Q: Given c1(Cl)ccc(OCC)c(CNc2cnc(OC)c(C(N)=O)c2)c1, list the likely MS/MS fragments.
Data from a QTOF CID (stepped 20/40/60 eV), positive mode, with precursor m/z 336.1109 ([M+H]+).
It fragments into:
mz,intensity,formula
77.0386,156,C6H5+
105.0703,189,C8H9+
125.0157,396,C7H6Cl+
141.0107,256,C7H6ClO+
141.0472,126,C8H10Cl+
152.0826,135,C7H10N3O+
169.0422,940,C9H10ClO+
180.0774,960,C8H10N3O2+
319.0848,200,C16H16ClN2O3+
336.1115,999,C16H19ClN3O3+
Collision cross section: 176.8
